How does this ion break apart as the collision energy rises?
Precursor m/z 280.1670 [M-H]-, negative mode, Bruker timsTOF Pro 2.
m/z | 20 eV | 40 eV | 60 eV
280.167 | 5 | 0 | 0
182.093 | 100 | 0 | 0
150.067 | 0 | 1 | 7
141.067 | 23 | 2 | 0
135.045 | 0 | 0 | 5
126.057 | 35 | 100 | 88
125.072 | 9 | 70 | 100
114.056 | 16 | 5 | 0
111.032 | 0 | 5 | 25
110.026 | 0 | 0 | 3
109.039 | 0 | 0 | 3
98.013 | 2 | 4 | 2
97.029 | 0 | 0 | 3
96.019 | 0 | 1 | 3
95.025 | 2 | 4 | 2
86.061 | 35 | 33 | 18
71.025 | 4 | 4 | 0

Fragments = 182.093 C8H12N3O2-, 126.057 C6H8NO2-, 114.056 C5H8NO2-, 111.032 C5H5NO2-, 86.061 C4H8NO-
Formula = C14H23N3O3
Smiles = CCC(C(=O)NCc1nc(C)no1)C1(O)CCCCC1
